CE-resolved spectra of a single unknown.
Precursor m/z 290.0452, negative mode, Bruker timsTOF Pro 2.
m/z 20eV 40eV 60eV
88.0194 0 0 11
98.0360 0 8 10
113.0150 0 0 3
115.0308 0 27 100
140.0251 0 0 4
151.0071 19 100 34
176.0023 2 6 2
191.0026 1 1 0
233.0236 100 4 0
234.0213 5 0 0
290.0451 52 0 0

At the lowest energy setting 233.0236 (C10H6ClN4O-) is the base peak; at the highest, 115.0308 (C7H3N2-) is.
Question: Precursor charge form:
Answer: [M-H]-
Question: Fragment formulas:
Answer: 233.0236 C10H6ClN4O-, 151.0071 C7H4ClN2-, 115.0308 C7H3N2-, 88.0194 C6H2N-
Question: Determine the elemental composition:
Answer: C12H10ClN5O2
Question: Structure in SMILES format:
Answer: Cn1ncn(CC(=O)Nc2ccc(C#N)c(Cl)c2)c1=O
